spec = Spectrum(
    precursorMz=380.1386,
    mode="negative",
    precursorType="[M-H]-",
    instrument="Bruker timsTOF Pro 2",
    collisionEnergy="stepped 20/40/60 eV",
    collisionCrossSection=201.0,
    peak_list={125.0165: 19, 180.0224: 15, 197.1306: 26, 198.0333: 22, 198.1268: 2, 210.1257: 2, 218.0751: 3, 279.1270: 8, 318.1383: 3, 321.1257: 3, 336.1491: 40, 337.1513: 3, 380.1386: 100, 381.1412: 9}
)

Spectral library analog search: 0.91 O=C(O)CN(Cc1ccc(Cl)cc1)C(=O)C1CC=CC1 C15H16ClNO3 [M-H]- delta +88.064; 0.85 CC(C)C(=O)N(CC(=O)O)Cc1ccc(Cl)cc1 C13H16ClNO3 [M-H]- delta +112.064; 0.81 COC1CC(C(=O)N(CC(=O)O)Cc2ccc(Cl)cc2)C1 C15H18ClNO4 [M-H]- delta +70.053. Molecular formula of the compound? C18H24ClN3O4. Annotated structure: CN(C)C(=O)N1CCC(C(=O)N(CC(=O)O)Cc2ccc(Cl)cc2)CC1.
